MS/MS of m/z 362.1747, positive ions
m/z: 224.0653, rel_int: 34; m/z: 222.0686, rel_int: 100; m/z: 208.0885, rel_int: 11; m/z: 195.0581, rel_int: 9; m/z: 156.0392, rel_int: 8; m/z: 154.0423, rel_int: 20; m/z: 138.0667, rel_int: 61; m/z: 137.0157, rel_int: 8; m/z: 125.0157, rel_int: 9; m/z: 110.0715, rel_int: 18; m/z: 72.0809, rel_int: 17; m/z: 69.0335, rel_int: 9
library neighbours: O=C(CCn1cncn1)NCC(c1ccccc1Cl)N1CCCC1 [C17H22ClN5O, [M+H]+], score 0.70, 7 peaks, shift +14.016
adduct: [M+H]+
candidate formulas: C18H24ClN5O (+1.3 ppm), C14H30F2NO3PS (+6.1 ppm), C21H20FN5 (-7.9 ppm); 61 CHNOPSFCl formulas within 10 ppm
formula: C18H24ClN5O
fragments: 222.0686 C12H13ClNO+; 154.0423 C8H9ClN+; 138.0667 C6H8N3O+
smiles: c1ccc(C(CNC(=O)CCCn2cncn2)N2CCCC2)c(Cl)c1
instrument: Bruker timsTOF Pro 2
collision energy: 40 eV
ccs: 179.8
